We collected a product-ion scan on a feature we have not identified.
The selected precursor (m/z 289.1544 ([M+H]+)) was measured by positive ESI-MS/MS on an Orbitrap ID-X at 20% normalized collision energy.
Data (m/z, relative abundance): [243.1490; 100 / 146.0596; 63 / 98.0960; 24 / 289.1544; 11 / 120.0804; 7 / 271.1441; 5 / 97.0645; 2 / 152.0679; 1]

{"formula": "C16H20N2O3", "smiles": "O=C(NC1(C(=O)O)CCCCC1)N1CCc2ccccc21"}
